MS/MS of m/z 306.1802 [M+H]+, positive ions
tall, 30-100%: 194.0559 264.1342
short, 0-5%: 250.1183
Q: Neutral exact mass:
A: 305.1739
Q: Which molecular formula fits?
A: C16H23N3O3
Q: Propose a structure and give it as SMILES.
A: CCCOc1ccnc2c1c(=O)n(CCC(C)C)c(=O)n2C
Q: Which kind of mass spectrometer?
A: Orbitrap ID-X
Q: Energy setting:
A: NCE 30%
